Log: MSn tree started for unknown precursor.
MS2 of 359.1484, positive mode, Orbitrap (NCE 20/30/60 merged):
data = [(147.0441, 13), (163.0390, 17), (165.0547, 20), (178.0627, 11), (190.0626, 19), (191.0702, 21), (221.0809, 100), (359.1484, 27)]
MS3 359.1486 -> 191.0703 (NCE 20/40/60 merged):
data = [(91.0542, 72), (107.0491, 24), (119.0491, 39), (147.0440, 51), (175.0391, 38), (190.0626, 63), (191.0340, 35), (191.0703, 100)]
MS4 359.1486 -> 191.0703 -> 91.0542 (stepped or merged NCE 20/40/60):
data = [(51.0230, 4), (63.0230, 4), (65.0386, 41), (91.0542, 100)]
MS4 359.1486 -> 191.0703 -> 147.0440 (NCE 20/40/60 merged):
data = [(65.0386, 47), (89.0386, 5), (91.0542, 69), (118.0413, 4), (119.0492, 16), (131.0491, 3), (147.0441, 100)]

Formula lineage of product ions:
C20H23O6+ -(C9H12O3)-> C11H11O3+ -(C4H4O3)-> C7H7+
C20H23O6+ -(C9H12O3)-> C11H11O3+ -(C2H4O)-> C9H7O2+
1. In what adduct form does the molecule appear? [M+H]+
2. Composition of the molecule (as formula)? C20H22O6
3. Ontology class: Chalcones and dihydrochalcones
4. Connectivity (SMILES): COc1ccc(C(=O)C=Cc2cc(OC)c(OC)c(OC)c2)cc1OC
5. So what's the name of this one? MD2-IN-1
